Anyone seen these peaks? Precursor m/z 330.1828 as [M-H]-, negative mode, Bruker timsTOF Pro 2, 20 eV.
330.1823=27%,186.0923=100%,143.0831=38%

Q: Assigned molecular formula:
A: C18H25N3O3
Q: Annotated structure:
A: CC(NC(=O)N1CCOCC1C)c1ccc(NC(=O)C2CC2)cc1
